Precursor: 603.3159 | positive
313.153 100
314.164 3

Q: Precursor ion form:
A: [2M+Na]+
Q: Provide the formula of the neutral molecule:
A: C16H22N2O3
Q: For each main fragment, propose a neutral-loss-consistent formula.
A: 313.153 C16H22N2NaO3+
Q: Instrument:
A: Bruker timsTOF Pro 2
Q: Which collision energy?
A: 20 eV
Q: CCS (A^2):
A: 237.5
